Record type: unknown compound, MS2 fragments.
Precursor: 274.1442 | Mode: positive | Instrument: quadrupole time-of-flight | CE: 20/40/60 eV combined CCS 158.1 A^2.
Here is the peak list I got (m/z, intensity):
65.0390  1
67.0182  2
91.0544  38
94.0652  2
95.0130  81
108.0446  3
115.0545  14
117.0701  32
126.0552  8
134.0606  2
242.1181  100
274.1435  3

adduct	[M+H]+
neutral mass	273.1365
diagnostic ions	91.0544 = benzyl/tropylium
formula	C16H19NO3
smiles	COCC(Cc1ccccc1)N(C)C(=O)c1ccoc1
name	N-(1-methoxy-3-phenylpropan-2-yl)-N-methylfuran-3-carboxamide
